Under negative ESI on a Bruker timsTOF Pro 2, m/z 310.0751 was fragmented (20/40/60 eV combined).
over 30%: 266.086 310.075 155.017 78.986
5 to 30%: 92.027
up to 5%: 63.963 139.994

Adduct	[M-H]-
Neutral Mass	311.0827
Formula	C14H17NO5S
Smiles	CS(=O)(=O)c1cccc(C(=O)N2CCCC(C(=O)O)C2)c1
